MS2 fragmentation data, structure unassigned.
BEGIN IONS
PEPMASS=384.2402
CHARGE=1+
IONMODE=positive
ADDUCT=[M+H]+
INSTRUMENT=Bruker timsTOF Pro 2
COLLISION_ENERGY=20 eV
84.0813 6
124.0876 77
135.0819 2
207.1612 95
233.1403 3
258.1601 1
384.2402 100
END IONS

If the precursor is [M+H]+, then M = 384.2402 - 1.0073 = 383.2329 Da.
Formula: C21H29N5O2, +2.1 ppm, RDBE 10 (one of 35 candidates at 10 ppm).
The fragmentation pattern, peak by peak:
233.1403 C12H17N4O+, loss of C9H13NO
207.1612 C11H19N4+, loss of C10H11NO2
124.0876 C6H10N3+, loss of C15H20N2O2
84.0813 C5H10N+, loss of C16H20N4O2; tetrahydropyridinium (piperidine type)
Substructure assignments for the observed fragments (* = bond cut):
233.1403 *C(=O)N1CCCCC1c1nnc2n1CCCC2
207.1612 *N1CCCCC1c1nnc2n1CCCC2
124.0876 *c1nnc2n1CCCC2
84.0813 *C1CCCCN1*
Our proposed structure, n1nc2n(c1C1CCCCN1C(=O)NCc1ccc(C)cc1OC)CCCC2, matches the formula C21H29N5O2.
